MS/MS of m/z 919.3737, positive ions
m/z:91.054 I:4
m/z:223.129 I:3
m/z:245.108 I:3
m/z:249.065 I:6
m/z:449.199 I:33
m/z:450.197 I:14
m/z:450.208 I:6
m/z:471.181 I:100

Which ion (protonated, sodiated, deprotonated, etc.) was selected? [2M+Na]+
So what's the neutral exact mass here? 448.1911
Formula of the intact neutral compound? C25H25FN4O3
Which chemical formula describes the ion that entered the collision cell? C50H50F2N8NaO6+
Resolved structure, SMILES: O=C(Nc1cccn(Cc2ccccc2)c1=O)N1CCCN(C(=O)c2ccccc2F)CC1
Instrument: Bruker timsTOF Pro 2
Which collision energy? 40 eV
CCS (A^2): 274.5
